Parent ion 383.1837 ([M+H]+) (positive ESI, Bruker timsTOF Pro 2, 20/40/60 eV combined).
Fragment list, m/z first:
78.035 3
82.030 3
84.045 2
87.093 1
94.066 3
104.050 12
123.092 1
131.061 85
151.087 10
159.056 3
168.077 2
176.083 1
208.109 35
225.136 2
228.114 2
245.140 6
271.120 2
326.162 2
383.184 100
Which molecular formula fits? C19H22N6O3. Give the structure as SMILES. Cn1c(N2CCC(NC(=O)Cc3cnn4ccccc34)C2)cc(=O)n(C)c1=O.
